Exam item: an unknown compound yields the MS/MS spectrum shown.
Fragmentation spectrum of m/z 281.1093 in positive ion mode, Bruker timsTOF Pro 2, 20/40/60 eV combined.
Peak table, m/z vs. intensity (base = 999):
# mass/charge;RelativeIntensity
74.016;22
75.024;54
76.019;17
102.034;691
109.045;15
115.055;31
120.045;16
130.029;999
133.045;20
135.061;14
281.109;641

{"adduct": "[M+H]+", "formula": "C17H13FN2O", "smiles": "N#Cc1ccc(C(=O)N2CCc3cccc(F)c3C2)cc1"}
